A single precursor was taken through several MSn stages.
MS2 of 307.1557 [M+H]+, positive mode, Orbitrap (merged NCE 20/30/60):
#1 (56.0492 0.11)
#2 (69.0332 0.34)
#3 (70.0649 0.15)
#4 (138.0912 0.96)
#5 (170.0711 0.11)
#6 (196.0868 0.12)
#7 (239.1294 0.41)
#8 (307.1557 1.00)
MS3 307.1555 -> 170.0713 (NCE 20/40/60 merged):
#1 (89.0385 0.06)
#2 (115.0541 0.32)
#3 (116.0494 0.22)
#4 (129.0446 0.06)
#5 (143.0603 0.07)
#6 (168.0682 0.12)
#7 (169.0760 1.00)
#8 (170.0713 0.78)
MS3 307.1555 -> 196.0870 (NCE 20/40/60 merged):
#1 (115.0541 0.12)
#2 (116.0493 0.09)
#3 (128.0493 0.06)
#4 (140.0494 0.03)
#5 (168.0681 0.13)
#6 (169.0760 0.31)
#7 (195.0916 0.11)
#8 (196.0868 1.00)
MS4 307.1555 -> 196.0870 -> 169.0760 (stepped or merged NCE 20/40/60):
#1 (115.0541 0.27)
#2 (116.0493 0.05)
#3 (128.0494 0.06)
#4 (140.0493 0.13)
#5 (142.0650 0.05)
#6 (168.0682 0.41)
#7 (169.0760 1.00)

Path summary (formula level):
C18H19N4O+ -(C8H11NO)-> C10H8N3+
C18H19N4O+ -(C6H9NO)-> C12H10N3+ -(CHN)-> C11H9N2+
formula: C18H18N4O
smiles: C1CN(c2c(C#N)cnc3ccccc23)CCN1C(=O)C1CC1
